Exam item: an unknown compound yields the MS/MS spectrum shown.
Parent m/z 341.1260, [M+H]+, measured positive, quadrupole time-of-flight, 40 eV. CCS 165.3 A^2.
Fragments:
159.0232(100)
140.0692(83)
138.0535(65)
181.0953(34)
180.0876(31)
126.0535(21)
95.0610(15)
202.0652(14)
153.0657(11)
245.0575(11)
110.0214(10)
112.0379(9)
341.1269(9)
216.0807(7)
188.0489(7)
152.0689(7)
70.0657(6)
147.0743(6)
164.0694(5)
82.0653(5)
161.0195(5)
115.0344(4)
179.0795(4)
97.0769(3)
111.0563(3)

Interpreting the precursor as [M+H]+ gives M = 341.1260 - 1.0073, i.e. 340.1187 Da.
Elemental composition C12H19F3N4O2S (+1.9 ppm, RDBE 4), picked from 72 formulas within 10 ppm.
Main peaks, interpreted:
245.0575 C7H12F3N2O2S+, loss of C5H8N2
202.0652 C7H12N3O2S+, loss of C5H8F3N
181.0953 C7H12F3N2+, loss of C5H8N2O2S
159.0232 C5H7N2O2S+, loss of C7H13F3N2
140.0692 C5H9F3N+, loss of C7H11N3O2S
138.0535 C5H7F3N+, loss of C7H13N3O2S
126.0535 C4H7F3N+, loss of C8H13N3O2S
112.0379 C3H5F3N+, loss of C9H15N3O2S
110.0214 C3H3F3N+, loss of C9H17N3O2S
We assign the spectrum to 1-[(1,2-dimethyl-1H-imidazol-4-yl)sulfonyl]-4-(2,2,2-trifluoroethyl)-1,4-diazepane, formula C12H19F3N4O2S, SMILES Cc1nc(S(=O)(=O)N2CCCN(CC(F)(F)F)CC2)cn1C.
